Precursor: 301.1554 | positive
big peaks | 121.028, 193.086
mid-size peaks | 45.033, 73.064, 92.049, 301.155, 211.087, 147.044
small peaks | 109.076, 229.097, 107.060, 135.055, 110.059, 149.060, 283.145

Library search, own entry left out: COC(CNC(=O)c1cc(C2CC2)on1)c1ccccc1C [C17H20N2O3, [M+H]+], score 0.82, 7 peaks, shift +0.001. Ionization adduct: [M+H]+. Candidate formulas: C11H26Cl2N4O (-0.8 ppm), C9H22ClFN6O2 (+1.5 ppm), C17H20N2O3 (+2.4 ppm), C14H27ClF2S (-2.9 ppm), C15H22F2N2S (+3.2 ppm); 14 CHNOPSFCl formulas within 5 ppm. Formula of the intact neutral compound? C17H20N2O3. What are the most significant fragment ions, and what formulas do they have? 193.086 C11H13O3+, 121.028 C7H5O2+, 92.049 C6H6N+, 73.064 C4H9O+, 45.033 C2H5O+. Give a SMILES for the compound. CCOCCOc1ccc(C(=O)NCc2cccnc2)cc1. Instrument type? Orbitrap ID-X. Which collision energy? 45% (normalized).
